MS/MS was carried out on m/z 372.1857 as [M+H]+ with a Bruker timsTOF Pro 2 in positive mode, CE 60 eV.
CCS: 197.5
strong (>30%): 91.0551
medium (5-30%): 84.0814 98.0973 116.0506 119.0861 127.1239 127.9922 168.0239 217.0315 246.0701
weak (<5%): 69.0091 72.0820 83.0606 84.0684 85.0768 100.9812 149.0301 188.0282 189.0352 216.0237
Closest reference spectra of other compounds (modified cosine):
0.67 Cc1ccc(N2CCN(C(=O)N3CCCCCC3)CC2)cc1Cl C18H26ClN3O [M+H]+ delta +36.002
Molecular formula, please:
C19H25N5OS
Top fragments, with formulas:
217.0315 C10H7N3OS+; 127.1239 C7H15N2+; 119.0861 C9H11+; 98.0973 C6H12N+; 91.0551 C7H7+
Product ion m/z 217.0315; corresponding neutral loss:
C9H19N2
Q: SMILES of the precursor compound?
n1nc(C(CC)c2ccccc2)sc1NC(=O)N1CCN(C2CC2)CC1
